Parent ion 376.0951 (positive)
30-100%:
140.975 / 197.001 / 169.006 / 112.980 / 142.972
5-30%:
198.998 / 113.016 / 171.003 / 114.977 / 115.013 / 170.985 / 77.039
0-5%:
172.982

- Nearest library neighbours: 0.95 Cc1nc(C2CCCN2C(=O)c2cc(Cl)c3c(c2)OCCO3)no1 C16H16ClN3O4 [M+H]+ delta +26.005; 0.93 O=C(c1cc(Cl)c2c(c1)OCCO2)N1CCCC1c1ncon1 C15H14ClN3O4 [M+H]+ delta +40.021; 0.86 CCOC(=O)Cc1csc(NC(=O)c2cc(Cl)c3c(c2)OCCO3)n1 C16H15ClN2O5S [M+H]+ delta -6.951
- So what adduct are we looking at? [M+H]+
- Calc. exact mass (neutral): 375.0874
- Possible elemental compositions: C19H18ClNO5 (+1.3 ppm), C18H19ClN3O2P (-6.7 ppm), C15H22NO6PS (-7.3 ppm), C22H14FNO4 (-7.6 ppm); 132 CHNOPSFCl formulas within 10 ppm
- Write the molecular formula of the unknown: C19H18ClNO5
- Anything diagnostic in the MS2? 77.039 = phenyl
- Deduced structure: C(c1ccccc1)C(NC(=O)c1cc(Cl)c2c(c1)OCCO2)C(=O)OC
- Instrument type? Bruker timsTOF Pro 2
- Collision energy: 60 eV
- CCS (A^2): 183.0
